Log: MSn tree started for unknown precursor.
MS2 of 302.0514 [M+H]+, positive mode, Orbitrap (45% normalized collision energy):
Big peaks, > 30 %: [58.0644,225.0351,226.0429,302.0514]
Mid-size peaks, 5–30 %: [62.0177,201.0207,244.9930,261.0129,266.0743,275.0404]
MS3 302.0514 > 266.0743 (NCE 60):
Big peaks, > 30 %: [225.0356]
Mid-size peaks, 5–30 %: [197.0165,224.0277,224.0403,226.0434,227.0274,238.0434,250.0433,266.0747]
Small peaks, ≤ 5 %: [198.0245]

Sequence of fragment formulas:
C15H13ClN3S+ -(ClH)-> C15H12N3S+
Candidate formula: C15H12ClN3S. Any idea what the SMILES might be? Clc1ccccc1-c1csc2ncnc(NC3CC3)c12.
